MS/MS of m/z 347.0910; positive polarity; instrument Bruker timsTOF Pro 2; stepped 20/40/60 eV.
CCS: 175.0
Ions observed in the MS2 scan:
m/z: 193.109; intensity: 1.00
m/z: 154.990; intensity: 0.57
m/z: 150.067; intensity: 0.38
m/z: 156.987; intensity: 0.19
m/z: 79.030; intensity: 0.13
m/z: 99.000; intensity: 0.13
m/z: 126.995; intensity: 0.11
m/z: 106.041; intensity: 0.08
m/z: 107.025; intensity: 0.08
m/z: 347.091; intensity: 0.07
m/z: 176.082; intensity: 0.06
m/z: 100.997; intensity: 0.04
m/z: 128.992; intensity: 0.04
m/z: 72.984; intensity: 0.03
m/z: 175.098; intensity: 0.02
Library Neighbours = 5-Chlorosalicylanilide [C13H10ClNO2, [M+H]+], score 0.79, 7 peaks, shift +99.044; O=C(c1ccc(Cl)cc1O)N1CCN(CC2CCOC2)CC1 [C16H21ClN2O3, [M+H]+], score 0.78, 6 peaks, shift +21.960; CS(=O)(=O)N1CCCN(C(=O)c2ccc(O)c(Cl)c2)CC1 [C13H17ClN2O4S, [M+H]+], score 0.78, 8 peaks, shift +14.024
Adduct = [M+H]+
Neutral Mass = 346.0833
Formula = C16H15ClN4O3
Smiles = O=C(c1cnccn1)N1CCN(C(=O)c2cc(Cl)ccc2O)CC1
